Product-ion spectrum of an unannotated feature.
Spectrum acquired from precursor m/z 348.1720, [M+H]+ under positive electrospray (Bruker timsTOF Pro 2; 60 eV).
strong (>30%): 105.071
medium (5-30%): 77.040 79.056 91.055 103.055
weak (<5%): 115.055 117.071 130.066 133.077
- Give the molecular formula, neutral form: C21H21N3O2
- Structure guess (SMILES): C1C(=O)N(CCc2ccccc2)CC1c1nc(-c2ccc(C)cc2)no1
